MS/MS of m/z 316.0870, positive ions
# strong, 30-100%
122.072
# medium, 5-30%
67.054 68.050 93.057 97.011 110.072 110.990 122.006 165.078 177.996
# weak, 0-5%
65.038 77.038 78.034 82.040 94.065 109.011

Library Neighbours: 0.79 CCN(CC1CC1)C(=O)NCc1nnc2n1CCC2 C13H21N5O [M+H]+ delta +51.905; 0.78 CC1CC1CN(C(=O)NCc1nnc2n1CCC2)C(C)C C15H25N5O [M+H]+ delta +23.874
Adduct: [M+H]+
Neutral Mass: 315.0790
Formula: C14H13N5O2S
Precursor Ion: C14H14N5O2S+
Fragments: 177.996 C8H4NO2S+, 165.078 C7H9N4O+, 122.072 C6H8N3+, 122.006 C6H4NS+, 110.072 C5H8N3+, 82.040 C3H4N3+
Smiles: C1CCn2c1nnc2CNC(=O)c1cc(-c2cccs2)on1
Name: N-({5H,6H,7H-pyrrolo[2,1-c][1,2,4]triazol-3-yl}methyl)-5-(thiophen-2-yl)-1,2-oxazole-3-carboxamide
Instrument: Bruker timsTOF Pro 2
Collision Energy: 60 eV
Ccs: 178.5
